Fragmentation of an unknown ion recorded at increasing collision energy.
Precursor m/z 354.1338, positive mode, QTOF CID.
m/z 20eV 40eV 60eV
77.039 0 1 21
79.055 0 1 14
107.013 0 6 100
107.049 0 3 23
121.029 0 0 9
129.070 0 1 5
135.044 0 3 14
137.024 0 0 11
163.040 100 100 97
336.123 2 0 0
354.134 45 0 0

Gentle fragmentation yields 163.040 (C9H7O3+) as the main ion, while stronger fragmentation makes 107.013 (C6H3O2+) the main ion.
- Adduct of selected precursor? [M+H]+
- Peak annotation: 163.040 C9H7O3+, 137.024 C7H5O3+, 135.044 C8H7O2+, 107.049 C7H7O+, 107.013 C6H3O2+, 79.055 C6H7+, 77.039 C6H5+
- what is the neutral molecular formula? C20H19NO5
- Suggested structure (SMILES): c1(C2CN(C(=O)c3cccc4c3OCCO4)CC2C(=O)O)ccccc1
